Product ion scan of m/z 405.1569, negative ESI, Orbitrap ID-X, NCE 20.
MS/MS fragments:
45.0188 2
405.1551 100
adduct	[M-H]-
candidate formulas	C22H22N4O4 (+0.2 ppm), C16H29F3O6S (+1.2 ppm), C19H29ClF2N2OS (-3.8 ppm); 73 CHNOPSFCl formulas within 5 ppm
formula	C22H22N4O4
